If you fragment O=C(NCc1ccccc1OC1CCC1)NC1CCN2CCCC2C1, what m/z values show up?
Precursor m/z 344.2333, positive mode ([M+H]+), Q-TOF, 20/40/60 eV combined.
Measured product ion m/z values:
mass_to_charge <- c(91.0545, 96.0813, 105.0702, 107.0497, 119.0502, 122.0968, 124.1128, 133.0653, 141.1391, 161.0964, 167.1186, 178.1227, 344.2345)
ab <- c(5, 6, 3, 4, 3, 4, 90, 5, 27, 8, 79, 2, 100)
assignment <- c("C7H7+", "C6H10N+", "C8H9+", "C7H7O+", "C8H7O+", "C8H12N+", "C8H14N+", "C9H9O+", "C8H17N2+", "C11H13O+", "C9H15N2O+", "C11H16NO+", "C20H30N3O2+")
